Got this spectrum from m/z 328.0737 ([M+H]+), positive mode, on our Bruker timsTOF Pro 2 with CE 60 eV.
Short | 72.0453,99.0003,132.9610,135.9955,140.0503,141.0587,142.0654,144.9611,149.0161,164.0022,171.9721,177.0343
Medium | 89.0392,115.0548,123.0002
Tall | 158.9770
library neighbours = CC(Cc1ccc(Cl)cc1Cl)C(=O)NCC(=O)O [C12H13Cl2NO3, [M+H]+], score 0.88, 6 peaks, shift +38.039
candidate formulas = C10H16Cl2FN5O2 (-0.3 ppm), C11H14ClN7OS (-1.5 ppm), C13H15Cl2N5O (+3.2 ppm), C16H11ClFN5 (-7.0 ppm), C15H18ClNO3S (-9.7 ppm); 80 CHNOPSFCl formulas within 10 ppm
formula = C13H15Cl2N5O
rdbe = 8
smiles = CN(C)C(=O)NCc1cn(Cc2c(Cl)cccc2Cl)nn1
